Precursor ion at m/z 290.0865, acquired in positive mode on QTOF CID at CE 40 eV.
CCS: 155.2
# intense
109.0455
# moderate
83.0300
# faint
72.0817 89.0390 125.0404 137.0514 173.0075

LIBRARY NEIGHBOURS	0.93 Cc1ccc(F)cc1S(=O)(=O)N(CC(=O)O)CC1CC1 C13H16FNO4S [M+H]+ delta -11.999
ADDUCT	[M+H]+
NEUTRAL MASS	289.0784
CANDIDATE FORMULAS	C9H17F2NO5S (-1.1 ppm), C14H18Cl2FN (-2.8 ppm), C12H16FNO4S (+2.8 ppm), C8H15N7OS2 (+4.4 ppm); 36 CHNOPSFCl formulas within 10 ppm
FORMULA	C12H16FNO4S
FRAGMENTS	173.0075 C7H6FO2S+, 109.0455 C7H6F+
SMILES	CCCN(CC(=O)O)S(=O)(=O)c1ccc(F)cc1C
